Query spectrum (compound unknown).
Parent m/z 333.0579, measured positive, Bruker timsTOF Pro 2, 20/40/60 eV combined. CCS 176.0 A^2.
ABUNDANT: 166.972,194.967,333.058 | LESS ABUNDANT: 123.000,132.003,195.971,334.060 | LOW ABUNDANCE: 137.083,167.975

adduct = [M+H]+
formula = C15H13ClN4OS
groups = amide, benzene ring, thiophene, aryl chloride
smiles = Cc1nnc2n1CCN(C(=O)c1sc3ccccc3c1Cl)C2
name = 7-(3-chloro-1-benzothiophene-2-carbonyl)-3-methyl-5H,6H,7H,8H-[1,2,4]triazolo[4,3-a]pyrazine
